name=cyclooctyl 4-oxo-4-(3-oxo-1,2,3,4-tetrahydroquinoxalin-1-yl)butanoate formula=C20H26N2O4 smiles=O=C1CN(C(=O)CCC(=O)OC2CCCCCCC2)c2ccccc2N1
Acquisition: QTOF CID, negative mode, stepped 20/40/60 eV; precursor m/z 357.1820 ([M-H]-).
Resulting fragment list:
m/z (Th) & Int. \\
99.0091 & 0.05 \\
117.0465 & 0.27 \\
129.0451 & 0.04 \\
132.0331 & 0.03 \\
133.0411 & 0.36 \\
145.0412 & 0.12 \\
147.0569 & 0.27 \\
185.0716 & 0.02 \\
201.0661 & 0.03 \\
229.0625 & 0.25 \\
357.1830 & 1.00 \\
CCS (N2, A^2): 181.7
